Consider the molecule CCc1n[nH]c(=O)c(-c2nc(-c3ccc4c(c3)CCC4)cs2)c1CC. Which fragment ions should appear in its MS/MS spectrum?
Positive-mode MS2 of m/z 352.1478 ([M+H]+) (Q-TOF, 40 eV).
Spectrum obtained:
Peak m/z | rel. int. | Ion
131.0859 | 18 | 
141.0701 | 9 | 
142.0779 | 8 | 
147.0269 | 41 | 
175.0583 | 40 | 
178.0985 | 20 | 
252.0845 | 32 | 
352.1480 | 100 | C20H22N3OS+
Collision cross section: 186.5
